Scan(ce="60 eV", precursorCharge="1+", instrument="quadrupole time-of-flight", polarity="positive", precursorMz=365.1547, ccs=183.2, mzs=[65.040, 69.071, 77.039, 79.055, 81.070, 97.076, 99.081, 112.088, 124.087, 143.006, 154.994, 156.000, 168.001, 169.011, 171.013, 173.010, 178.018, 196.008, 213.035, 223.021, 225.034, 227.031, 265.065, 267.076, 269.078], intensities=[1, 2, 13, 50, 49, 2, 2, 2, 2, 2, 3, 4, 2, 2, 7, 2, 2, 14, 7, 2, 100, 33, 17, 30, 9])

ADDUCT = [M+H]+
FORMULA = C18H22ClFN4O
SMILES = Fc1cc(Cl)ccc1-c1nnc(N2CCCC2)n1CC1CCCCO1
